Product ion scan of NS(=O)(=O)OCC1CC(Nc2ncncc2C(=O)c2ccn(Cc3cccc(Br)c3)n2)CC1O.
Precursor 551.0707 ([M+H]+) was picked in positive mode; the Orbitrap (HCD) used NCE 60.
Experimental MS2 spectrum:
79.054 / 4 C6H7+, 95.024 / 5 C4H3N2O+, 122.035 / 3 C5H4N3O+, 130.040 / 3 C7H4N3+, 168.965 / 100 C7H6Br+, 184.063 / 3 C5H14NO4S+, 232.087 / 2, 262.981 / 6 C11H8BrN2O+, 280.992 / 9, 340.019 / 22 C15H11BrN5+, 358.030 / 16 C15H13BrN5O+
